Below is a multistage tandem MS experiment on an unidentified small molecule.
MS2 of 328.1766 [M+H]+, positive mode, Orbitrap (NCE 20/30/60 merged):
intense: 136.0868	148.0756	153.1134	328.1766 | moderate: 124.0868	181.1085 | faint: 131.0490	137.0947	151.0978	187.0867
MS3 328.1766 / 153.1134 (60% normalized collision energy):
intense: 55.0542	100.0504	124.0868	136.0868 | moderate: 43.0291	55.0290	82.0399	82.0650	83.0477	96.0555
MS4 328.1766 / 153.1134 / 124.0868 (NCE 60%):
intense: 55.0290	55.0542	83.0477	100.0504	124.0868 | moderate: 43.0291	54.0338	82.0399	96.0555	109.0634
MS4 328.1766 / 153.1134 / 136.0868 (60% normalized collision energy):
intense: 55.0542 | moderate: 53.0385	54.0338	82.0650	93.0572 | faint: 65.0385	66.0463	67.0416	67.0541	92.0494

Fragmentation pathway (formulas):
C17H22N5O2+, minus C10H9NO2 gives C7H13N4+, minus CH3N gives C6H10N3+
C17H22N5O2+, minus C10H9NO2 gives C7H13N4+, minus H3N gives C7H10N3+
Question: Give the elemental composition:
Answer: C17H21N5O2
Question: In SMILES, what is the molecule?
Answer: C1CCn2c(nnc2CNC(=O)C2NCCOc3ccccc32)C1
